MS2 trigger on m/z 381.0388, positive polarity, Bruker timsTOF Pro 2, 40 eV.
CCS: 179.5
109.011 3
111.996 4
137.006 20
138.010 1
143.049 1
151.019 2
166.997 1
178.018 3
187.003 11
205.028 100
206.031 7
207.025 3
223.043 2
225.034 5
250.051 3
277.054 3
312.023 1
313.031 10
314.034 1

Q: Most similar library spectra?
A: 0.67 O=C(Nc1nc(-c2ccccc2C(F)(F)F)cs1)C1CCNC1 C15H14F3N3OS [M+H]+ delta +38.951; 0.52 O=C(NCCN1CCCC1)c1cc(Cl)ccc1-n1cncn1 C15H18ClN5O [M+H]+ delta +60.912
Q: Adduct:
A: [M+H]+
Q: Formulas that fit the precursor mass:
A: C16H11ClF2N4OS (+1.3 ppm), C16H10F6O2S (+2.5 ppm), C12H22Cl2O5S2 (+7.8 ppm); 203 CHNOPSFCl formulas within 10 ppm
Q: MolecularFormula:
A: C16H11ClF2N4OS
Q: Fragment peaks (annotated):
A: 313.031 C15H10ClN4S+; 187.003 C8H5F2OS+; 137.006 C7H5OS+
Q: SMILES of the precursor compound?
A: O=C(Nc1ccn(-c2ncccc2Cl)n1)c1ccccc1SC(F)F
Q: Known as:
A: N-[1-(3-chloropyridin-2-yl)-1H-pyrazol-3-yl]-2-[(difluoromethyl)sulfanyl]benzamide
